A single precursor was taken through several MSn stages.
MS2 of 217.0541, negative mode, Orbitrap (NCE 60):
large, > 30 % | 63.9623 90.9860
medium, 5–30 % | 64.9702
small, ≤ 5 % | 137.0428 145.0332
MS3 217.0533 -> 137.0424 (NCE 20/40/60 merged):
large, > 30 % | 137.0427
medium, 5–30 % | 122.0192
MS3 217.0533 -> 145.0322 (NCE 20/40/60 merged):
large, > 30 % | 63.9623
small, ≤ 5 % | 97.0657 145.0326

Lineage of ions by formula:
C9H13O4S- -(CH4O4)-> C8H9S-
C9H13O4S- -(C3H4O2)-> C6H9O2S-
1. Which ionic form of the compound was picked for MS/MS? [M-H]-
2. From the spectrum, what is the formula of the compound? C9H14O4S
3. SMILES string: CC1(C(=O)O)CC2CCC(C1)S2(=O)=O
